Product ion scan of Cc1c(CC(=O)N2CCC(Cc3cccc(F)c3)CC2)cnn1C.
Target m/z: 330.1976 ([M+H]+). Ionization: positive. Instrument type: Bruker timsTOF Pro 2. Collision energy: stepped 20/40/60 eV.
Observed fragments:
strong (>30%): 330.1980 [C19H25FN3O+] 109.0764 [C6H9N2+]
medium (5-30%): 194.1345 [C12H17FN+] 137.0714 [C7H9N2O+] 109.0450 [C7H6F+]
weak (<5%): 82.0653 [C5H8N+] 135.0609 [C9H8F+]
